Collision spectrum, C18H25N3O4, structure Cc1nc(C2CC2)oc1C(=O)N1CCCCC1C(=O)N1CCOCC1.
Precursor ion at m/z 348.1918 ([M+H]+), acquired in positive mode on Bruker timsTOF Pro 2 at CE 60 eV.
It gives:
tall (over 30%): 94.066,114.056,122.061. medium (5 to 30%): 70.029,80.050,82.066,84.045,84.081,124.077,150.056,153.103. short (up to 5%): 123.092.
Ion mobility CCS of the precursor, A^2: 189.7
